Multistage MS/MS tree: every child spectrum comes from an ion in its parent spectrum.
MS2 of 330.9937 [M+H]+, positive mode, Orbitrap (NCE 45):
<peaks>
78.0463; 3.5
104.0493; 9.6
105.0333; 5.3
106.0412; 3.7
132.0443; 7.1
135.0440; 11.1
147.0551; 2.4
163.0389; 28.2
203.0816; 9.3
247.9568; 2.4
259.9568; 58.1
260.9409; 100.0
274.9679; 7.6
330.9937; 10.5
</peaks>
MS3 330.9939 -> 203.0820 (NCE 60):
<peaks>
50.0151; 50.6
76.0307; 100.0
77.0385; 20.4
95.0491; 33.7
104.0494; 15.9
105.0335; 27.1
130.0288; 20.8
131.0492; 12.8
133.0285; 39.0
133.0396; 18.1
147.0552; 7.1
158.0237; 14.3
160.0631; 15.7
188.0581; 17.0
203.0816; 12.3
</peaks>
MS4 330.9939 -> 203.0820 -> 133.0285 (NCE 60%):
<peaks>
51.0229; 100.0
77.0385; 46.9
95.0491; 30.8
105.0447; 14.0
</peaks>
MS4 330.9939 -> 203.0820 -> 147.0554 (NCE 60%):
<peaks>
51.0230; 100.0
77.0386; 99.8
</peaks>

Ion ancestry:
C11H12IN2O2+ -(HI)-> C11H11N2O2+ -(C3H4O)-> C8H7N2O+
Which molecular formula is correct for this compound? C11H11IN2O2
Enter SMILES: CCc1nnc(-c2ccc(OC)c(I)c2)o1
